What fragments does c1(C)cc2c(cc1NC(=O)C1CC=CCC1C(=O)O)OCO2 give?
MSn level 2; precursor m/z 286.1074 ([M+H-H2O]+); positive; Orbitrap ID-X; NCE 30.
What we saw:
DOMINANT:
81.070 [C6H9+] 150.055 [C8H8NO2+] 178.050 [C9H8NO3+] 228.102 [C14H14NO2+] 286.108 [C16H16NO4+]
INTERMEDIATE:
258.112 [C15H16NO3+]
